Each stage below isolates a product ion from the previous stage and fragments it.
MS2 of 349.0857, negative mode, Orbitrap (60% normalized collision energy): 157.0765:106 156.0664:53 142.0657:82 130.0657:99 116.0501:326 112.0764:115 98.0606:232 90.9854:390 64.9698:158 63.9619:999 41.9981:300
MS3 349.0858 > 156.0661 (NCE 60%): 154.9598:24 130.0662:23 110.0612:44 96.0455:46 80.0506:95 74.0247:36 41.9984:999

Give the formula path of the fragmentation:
C16H17N2O5S- -(C9H7NO2S)-> C7H10NO3-
Q: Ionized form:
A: [M-H]-
Q: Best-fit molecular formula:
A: C16H18N2O5S
Q: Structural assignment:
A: O=C(NC(Cc1c[nH]c2ccccc12)C(=O)O)C1CCS(=O)(=O)C1
